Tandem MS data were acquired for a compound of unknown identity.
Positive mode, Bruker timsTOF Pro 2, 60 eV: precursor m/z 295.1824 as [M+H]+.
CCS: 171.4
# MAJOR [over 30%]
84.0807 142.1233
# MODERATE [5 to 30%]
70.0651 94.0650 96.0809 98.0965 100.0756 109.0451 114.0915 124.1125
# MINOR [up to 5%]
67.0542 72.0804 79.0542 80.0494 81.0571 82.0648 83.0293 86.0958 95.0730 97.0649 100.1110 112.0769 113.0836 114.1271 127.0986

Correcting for [M+H]+, the parent compound comes out at 295.1824 - 1.0073 = 294.1751 Da.
10 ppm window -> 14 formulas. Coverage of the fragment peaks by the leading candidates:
C16H23FN2O2 +2.6 ppm, 100%
C19H22N2O +6.5 ppm, 92%
C9H20F2N8O +7.9 ppm, 94%
C16H23FN2O2 accounts for the largest share of fragment intensity and is selected (+2.6 ppm, RDBE 6).
How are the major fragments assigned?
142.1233 C8H16NO+, loss of C8H8FNO
124.1125 C8H14N+, loss of C8H10FNO2
114.0915 C6H12NO+, loss of C10H12FNO
109.0451 C7H6F+, loss of C9H18N2O2; fluorobenzyl
100.0756 C5H10NO+, loss of C11H14FNO; methylene-morpholinium
98.0965 C6H12N+, loss of C10H12FNO2
96.0809 C6H10N+, loss of C10H14FNO2
84.0807 C5H10N+, loss of C11H14FNO2
70.0651 C4H8N+, loss of C12H16FNO2
Substructures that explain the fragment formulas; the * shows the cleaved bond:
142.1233 *C(C)N1CC(C)OC(C)C1
114.0915 *N1CC(C)OC(C)C1
109.0451 *Cc1ccccc1F
Identification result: 2-(2,6-dimethylmorpholin-4-yl)-N-[(2-fluorophenyl)methyl]propanamide (C16H23FN2O2) with SMILES CC1CN(C(C)C(=O)NCc2ccccc2F)CC(C)O1.
